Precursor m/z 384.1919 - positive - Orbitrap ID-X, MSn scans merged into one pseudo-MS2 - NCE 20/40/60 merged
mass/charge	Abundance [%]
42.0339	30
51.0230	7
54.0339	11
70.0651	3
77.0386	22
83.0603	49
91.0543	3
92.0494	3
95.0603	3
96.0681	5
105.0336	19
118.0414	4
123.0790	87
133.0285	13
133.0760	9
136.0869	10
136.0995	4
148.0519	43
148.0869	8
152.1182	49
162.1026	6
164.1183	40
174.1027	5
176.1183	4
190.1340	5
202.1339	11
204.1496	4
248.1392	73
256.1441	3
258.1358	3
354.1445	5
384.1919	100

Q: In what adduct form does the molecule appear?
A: [M+H]+
Q: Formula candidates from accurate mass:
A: C21H25N3O4 (+0.3 ppm), C19H27F2N3OS (+0.9 ppm), C15H26N7O3P (+3.0 ppm), C19H30FN3S2 (-4.9 ppm); 35 CHNOPSFCl formulas within 5 ppm
Q: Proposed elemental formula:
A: C21H25N3O4
Q: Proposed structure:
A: CCCc1nc(C)cc(N2CC3c4cccc(OC)c4OCC3(C(=O)O)C2)n1
